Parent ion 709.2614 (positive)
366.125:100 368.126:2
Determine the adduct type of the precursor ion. [2M+Na]+. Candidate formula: C18H21N3O2S. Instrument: Bruker timsTOF Pro 2. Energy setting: 40 eV. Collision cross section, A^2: 259.6.
